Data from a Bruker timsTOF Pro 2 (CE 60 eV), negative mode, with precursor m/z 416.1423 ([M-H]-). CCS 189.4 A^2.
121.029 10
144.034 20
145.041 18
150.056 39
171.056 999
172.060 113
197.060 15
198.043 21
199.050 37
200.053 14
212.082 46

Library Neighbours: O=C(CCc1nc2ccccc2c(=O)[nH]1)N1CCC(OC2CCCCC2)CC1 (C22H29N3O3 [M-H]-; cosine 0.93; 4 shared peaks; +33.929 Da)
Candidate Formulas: C17H26ClFN5O2P (-0.2 ppm), C21H21F2N3O4 (-1.0 ppm), C17H28N3O5PS (+2.0 ppm), C14H23F4N5O3S (+9.1 ppm); 154 CHNOPSFCl formulas within 10 ppm
Formula: C21H21F2N3O4
Fragments: 212.082 C12H10N3O-; 199.050 C11H7N2O2-; 171.056 C10H7N2O-
Smiles: COc1cc(CN(C)C(=O)CCc2nc3ccccc3c(=O)[nH]2)ccc1OC(F)F
Name: N-{[4-(difluoromethoxy)-3-methoxyphenyl]methyl}-N-methyl-3-(4-oxo-3,4-dihydroquinazolin-2-yl)propanamide
